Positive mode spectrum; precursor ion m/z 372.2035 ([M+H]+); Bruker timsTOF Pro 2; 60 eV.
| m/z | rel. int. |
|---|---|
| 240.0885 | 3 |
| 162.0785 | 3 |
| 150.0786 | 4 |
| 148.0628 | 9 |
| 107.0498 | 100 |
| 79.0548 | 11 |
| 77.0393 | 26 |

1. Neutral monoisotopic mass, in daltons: 371.1957
2. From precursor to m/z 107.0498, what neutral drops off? C12H19N5O2
3. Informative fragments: 77.0393 = phenyl
4. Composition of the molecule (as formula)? C19H25N5O3
5. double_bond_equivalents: 10
6. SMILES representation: CC(C)Oc1cccc(CN(C)c2ncnc3c2ncn3C(CO)CO)c1
